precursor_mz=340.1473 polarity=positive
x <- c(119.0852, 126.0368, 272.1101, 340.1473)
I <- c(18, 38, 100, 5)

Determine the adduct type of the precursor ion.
[M+H]+
Mass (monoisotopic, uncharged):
339.1405
Which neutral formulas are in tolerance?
C17H23FNO3P (+0.2 ppm), C19H21N3OS (-1.5 ppm), C16H19F2N3O3 (+1.7 ppm), C21H22ClNO (+3.0 ppm), C13H23ClF5NO (+3.5 ppm); 25 CHNOPSFCl formulas within 5 ppm
From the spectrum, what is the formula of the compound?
C19H21N3OS
Anyone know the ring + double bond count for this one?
11
Tentative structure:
CCC(C(=O)NCC(c1ccsc1)n1cccn1)c1ccccc1
MS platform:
Orbitrap ID-X
Collision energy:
NCE 15
